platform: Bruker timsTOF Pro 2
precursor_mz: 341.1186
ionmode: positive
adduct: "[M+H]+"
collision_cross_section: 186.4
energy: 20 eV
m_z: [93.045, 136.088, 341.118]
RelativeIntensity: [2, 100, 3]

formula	C16H16N6OS
fragments	136.088 C7H10N3+
smiles	CN(Cc1cnccn1)Cc1nnc(C(=O)Nc2ccccc2)s1
